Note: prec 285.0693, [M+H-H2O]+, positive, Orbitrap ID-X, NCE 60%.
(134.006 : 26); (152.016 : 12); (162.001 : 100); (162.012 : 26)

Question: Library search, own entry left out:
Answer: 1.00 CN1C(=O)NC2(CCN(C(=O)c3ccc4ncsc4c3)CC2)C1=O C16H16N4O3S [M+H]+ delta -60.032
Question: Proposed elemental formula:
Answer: C15H14N2O3S
Question: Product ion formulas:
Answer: 162.001 C8H4NOS+; 134.006 C7H4NS+
Question: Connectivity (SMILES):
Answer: CC(O)(CNC(=O)c1ccc2ncsc2c1)c1ccco1
